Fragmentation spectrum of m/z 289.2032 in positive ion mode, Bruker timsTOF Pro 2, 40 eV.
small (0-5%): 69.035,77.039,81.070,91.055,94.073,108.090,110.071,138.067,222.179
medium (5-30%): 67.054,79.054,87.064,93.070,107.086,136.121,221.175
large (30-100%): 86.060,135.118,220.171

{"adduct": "[M+H]+", "neutral_mass": "288.1950", "precursor_ion": "C16H25N4O+", "fragments": "220.171 C14H22NO+; 135.118 C10H15+; 86.060 C4H8NO+", "formula": "C16H24N4O", "rdbe": "7", "groups": "amide", "smiles": "O=C(CCCn1cncn1)NC1CC2CC1C1CCCC21"}
